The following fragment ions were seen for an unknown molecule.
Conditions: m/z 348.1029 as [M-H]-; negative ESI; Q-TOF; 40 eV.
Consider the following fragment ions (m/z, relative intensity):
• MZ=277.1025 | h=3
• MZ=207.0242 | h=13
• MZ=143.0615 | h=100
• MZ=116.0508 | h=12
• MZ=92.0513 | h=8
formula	C16H19N3O4S
smiles	CC1CCCN(S(=O)(=O)c2cnn(-c3ccccc3)c2)C1C(=O)O
